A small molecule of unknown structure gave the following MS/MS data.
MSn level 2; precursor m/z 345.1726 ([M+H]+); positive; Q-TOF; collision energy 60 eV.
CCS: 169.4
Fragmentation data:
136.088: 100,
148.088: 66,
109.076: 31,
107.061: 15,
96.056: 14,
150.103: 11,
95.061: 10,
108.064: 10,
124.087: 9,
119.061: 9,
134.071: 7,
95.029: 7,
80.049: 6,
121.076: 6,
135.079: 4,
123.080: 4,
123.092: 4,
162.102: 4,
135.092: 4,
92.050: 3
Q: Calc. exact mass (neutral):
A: 344.1649
Q: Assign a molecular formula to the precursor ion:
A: C18H22FN4O2+
Q: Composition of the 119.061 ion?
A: C7H7N2+
Q: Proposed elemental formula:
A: C18H21FN4O2
Q: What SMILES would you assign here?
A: Cc1cnc(C)c(N2CCN(C(=O)COc3ccc(F)cc3)CC2)n1
